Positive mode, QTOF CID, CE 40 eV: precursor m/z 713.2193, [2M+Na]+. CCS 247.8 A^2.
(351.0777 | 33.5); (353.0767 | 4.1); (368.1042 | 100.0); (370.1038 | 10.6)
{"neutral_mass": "345.1147", "formula": "C17H19N3O3S"}
